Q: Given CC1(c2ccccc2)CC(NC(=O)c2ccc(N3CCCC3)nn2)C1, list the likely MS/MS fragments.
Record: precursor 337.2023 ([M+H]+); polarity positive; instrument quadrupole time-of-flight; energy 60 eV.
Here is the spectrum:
peak_mz   INTENSITY
===================
77.039    32
91.054    71
115.055   38
117.070   48
120.081   100
148.078   55
176.083   29
219.125   53
CCS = 198.0
